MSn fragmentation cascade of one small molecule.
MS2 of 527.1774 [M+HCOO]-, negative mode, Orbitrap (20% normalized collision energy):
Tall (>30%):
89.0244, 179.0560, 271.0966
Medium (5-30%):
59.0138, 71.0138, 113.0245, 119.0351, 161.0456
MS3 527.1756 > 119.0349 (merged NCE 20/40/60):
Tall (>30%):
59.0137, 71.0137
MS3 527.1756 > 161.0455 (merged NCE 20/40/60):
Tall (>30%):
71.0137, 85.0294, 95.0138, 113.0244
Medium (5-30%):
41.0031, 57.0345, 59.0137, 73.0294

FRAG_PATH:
C24H31O13- -(C20H24O9)-> C4H7O4-
C24H31O13- -(C18H22O8)-> C6H9O5-
Suggest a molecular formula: C23H30O11
Which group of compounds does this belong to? Stilbene glycosides
Predicted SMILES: COc1cc(C(CO)C(OC2OC(CO)C(O)C(O)C2O)c2ccc(O)c(OC)c2)ccc1O
